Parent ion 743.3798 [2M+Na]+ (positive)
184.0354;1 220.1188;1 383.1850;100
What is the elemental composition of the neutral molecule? C19H25FN4O2
Instrument: Bruker timsTOF Pro 2
Energy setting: 40 eV
CCS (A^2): 277.8
